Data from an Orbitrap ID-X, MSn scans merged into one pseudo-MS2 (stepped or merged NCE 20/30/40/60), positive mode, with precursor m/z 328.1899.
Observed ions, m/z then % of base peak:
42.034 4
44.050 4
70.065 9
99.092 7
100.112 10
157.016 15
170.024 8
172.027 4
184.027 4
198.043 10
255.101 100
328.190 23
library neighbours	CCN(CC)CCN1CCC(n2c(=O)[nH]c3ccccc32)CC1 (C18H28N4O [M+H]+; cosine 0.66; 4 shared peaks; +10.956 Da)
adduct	[M+H]+
formula	C15H26ClN5O
fragments	255.101 C11H16ClN4O+, 198.043 C8H9ClN3O+, 157.016 C6H6ClN2O+
neutral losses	C4H11N (diethylamine) to 255.101
name	4-chloro-2-[2-(diethylamino)ethyl]-5-(4-methyl-1-piperazinyl)-3(2H)-pyridazinone
smiles	CCN(CC)CCn1ncc(N2CCN(C)CC2)c(Cl)c1=O
